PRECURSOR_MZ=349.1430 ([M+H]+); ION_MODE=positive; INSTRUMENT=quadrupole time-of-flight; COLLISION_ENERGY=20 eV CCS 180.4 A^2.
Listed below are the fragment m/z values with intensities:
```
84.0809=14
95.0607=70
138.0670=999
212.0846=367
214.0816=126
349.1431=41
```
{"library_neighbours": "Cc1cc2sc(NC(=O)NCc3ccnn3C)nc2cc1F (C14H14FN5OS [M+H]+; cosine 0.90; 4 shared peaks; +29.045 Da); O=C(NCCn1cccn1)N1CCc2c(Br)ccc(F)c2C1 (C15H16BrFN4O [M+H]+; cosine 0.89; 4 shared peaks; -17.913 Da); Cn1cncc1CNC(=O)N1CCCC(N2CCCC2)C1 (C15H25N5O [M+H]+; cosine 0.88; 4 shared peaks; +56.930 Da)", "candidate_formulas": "C17H21ClN4O2 (+1.2 ppm), C13H19F3N6S (+3.8 ppm), C11H21F4N4O2P (+5.5 ppm), C10H24N2O11 (-6.6 ppm), C9H22F2N6O4S (-9.8 ppm); 82 CHNOPSFCl formulas within 10 ppm", "formula": "C17H21ClN4O2", "precursor_ion": "C17H22ClN4O2+", "fragments": "212.0846 C11H15ClNO+; 138.0670 C6H8N3O+; 95.0607 C5H7N2+", "rdbe": "9", "smiles": "Cn1ccnc1CNC(=O)N1CCC(Oc2ccccc2Cl)CC1"}
